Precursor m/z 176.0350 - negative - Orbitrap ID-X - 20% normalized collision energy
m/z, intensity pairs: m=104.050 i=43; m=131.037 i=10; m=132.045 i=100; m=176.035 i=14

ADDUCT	[M-H]-
FORMULA	C9H7NO3
SMILES	O=C(O)c1ccc(-c2ccco2)[nH]1
